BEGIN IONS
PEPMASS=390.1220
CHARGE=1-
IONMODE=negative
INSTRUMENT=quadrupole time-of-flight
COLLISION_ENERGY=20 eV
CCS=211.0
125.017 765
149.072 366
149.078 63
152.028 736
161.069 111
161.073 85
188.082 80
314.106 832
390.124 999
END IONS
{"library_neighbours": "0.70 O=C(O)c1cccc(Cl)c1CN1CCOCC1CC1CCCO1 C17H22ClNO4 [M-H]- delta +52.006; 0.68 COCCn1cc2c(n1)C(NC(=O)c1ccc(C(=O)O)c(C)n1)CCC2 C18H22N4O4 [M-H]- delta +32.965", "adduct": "[M-H]-", "formula": "C19H22ClN3O4", "fragments": "314.106 C17H17ClN3O-, 152.028 C8H7ClN-, 125.017 C7H6Cl-", "smiles": "COC1(c2nc(C3CC3)no2)CCN(Cc2cccc(C(=O)O)c2Cl)CC1"}
